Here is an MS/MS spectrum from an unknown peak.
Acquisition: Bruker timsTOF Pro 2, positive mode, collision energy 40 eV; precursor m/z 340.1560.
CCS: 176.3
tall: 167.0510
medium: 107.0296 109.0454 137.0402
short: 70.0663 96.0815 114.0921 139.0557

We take [M+H]+, so the intact neutral weighs 340.1560 - 1.0073 = 339.1487 Da.
Exam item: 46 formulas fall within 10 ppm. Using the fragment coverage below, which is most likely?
C17H22FNO5 +1.5 ppm, 100%
C18H18FN5O -2.4 ppm, 100%
C10H20ClF2N9 -3.3 ppm, 89%
C15H19F2N5O2 -5.8 ppm, 100%
C16H23FN3O2P -7.3 ppm, 100%
Candidates C17H22FNO5 and C18H18FN5O share identical fragment coverage; final call C17H22FNO5 (+1.5 ppm, RDBE 7).
Fragment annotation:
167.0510 C9H8FO2+, loss of C8H15NO3
139.0557 C8H8FO+, loss of C9H15NO4
137.0402 C8H6FO+, loss of C9H17NO4
109.0454 C7H6F+, loss of C10H17NO5; fluorobenzyl
107.0296 C7H4F+, loss of C10H19NO5
Fragmentation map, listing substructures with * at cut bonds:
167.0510 *C(=O)c1ccc(F)c(COC)c1
139.0557 *c1ccc(F)c(COC)c1
137.0402 *c1ccc(F)c(COC)c1
109.0454 *Cc1cc(*)ccc1F
Compound: COCc1cc(C(=O)N(CCC(=O)O)CC2CCCO2)ccc1F; Formula: C17H22FNO5
